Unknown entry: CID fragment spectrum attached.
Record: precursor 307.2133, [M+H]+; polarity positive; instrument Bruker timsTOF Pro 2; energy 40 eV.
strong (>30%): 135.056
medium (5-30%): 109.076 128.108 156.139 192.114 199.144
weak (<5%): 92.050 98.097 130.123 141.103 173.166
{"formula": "C16H26N4O2", "smiles": "C(CNC(=O)Nc1ccncc1C)CN1CC(C)OC(C)C1"}
